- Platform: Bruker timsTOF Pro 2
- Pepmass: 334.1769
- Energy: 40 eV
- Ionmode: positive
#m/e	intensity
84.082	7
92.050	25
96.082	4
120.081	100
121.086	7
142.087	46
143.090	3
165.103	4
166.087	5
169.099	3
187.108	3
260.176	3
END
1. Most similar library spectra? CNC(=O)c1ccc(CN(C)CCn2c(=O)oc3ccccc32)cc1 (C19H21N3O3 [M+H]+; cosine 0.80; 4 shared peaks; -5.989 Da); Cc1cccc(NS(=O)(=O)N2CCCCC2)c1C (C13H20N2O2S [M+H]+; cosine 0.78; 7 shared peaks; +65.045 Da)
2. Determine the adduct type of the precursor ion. [M+H]+
3. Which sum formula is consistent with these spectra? C17H23N3O4
4. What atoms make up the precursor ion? C17H24N3O4+
5. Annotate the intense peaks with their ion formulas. 142.087 C7H12NO2+, 120.081 C8H10N+, 92.050 C6H6N+
6. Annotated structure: CC(C)(C(=O)NC1CCCCN(CC(=O)O)C1=O)c1cccnc1
7. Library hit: 2-{3-[2-methyl-2-(pyridin-3-yl)propanamido]-2-oxoazepan-1-yl}acetic acid
